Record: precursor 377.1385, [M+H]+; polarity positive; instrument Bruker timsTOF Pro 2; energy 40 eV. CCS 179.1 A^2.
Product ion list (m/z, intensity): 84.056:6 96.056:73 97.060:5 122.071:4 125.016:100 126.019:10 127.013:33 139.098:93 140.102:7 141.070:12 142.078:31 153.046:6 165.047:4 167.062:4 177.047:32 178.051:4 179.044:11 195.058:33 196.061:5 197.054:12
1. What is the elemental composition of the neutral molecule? C18H21ClN4O3
2. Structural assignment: Cc1nnc2n1CC(C(=O)O)N(C(=O)CC(C)Cc1ccc(Cl)cc1)C2
